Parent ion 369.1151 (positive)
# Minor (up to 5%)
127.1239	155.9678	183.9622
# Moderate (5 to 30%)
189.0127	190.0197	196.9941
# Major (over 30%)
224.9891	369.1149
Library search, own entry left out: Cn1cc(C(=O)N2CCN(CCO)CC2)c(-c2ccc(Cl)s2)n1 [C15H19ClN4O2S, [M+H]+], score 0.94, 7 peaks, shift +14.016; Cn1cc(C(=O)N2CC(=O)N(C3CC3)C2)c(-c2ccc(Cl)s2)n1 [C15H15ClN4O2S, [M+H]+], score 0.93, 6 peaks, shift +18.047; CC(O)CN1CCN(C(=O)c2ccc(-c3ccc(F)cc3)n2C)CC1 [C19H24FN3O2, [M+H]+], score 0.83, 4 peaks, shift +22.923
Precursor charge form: [M+H]+
Proposed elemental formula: C16H21ClN4O2S
Top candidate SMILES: CC1CN(C(=O)c2cn(C)nc2-c2ccc(Cl)s2)CCN1CCO
Instrument: Bruker timsTOF Pro 2
Collision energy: 20/40/60 eV combined
CCS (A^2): 182.9
